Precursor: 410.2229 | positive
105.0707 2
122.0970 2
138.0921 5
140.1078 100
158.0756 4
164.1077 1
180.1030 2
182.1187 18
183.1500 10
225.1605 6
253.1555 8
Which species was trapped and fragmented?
[M+H]+
Neutral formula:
C19H31N5O3S
Fragment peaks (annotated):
253.1555 C13H21N2O3+; 225.1605 C12H21N2O2+; 183.1500 C10H19N2O+; 182.1187 C10H16NO2+; 140.1078 C8H14NO+
What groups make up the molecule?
amide; piperidine
SMILES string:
CC(=O)N1CCC(CCC(=O)N(C)CC(=O)Nc2nnc(CC(C)C)s2)CC1
Which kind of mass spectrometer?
Bruker timsTOF Pro 2
CE:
40 eV
CCS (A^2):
194.7
